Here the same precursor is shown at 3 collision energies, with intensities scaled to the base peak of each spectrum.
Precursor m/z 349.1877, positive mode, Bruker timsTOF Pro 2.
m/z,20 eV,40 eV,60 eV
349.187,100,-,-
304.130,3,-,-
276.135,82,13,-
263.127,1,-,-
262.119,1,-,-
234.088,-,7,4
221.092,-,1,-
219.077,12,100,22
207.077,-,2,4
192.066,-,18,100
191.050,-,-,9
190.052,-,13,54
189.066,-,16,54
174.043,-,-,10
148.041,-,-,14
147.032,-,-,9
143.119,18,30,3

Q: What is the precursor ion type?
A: [M+H]+
Q: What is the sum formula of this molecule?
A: C17H24N4O4
Q: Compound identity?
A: 2-{[(6,7-dimethoxy-4-oxo-3,4-dihydroquinazolin-2-yl)methyl](ethyl)amino}-N-ethylacetamide
Q: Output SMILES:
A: CCNC(=O)CN(CC)Cc1nc2cc(OC)c(OC)cc2c(=O)[nH]1
